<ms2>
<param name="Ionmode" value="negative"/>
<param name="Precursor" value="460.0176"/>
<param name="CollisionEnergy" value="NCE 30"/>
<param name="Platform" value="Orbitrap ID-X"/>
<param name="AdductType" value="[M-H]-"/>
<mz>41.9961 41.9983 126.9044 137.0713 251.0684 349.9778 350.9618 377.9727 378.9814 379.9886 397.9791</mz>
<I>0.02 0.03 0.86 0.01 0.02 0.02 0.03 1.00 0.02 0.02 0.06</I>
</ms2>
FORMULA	C16H17FIN3O4
CLASS	Pyridinecarboxylic acids and derivatives
SMILES	Cc1cc(C(=O)NOCCO)c(Nc2ccc(I)cc2F)n(C)c1=O
